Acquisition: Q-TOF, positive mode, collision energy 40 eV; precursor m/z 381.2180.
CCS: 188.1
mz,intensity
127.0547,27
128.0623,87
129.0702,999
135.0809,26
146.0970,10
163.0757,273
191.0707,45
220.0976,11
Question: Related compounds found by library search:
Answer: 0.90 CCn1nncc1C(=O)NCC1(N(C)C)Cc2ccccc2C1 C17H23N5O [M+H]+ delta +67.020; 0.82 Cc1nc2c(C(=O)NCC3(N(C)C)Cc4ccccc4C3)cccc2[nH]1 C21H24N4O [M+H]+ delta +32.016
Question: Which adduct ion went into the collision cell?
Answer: [M+H]+
Question: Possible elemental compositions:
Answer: C23H28N2O3 (+1.9 ppm), C19H32F3O2P (+4.0 ppm), C19H34ClFO4 (-5.9 ppm), C17H33FN2O4S (-10.0 ppm); 53 CHNOPSFCl formulas within 10 ppm
Question: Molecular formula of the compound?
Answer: C23H28N2O3
Question: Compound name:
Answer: N-{[2-(dimethylamino)-2,3-dihydro-1H-inden-2-yl]methyl}-6-methoxy-3,4-dihydro-2H-1-benzopyran-3-carboxamide
Question: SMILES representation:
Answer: COc1ccc2c(c1)CC(C(=O)NCC1(N(C)C)Cc3ccccc3C1)CO2
